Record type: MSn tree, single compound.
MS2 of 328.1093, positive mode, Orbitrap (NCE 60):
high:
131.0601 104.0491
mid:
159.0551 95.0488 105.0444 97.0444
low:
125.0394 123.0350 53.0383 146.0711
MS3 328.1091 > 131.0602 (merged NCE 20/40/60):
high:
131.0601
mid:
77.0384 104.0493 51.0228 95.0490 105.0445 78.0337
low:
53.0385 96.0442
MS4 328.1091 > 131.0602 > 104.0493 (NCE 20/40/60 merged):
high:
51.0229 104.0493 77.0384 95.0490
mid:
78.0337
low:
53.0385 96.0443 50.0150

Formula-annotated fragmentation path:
C17H15FN3O3+ -(C9H8FNO3)-> C8H7N2+ -(CHN)-> C7H6N+
What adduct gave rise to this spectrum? [M+H]+. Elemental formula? C17H14FN3O3. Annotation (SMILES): O=C(COc1ccc(F)cc1)NCc1nccnc1-c1ccco1.
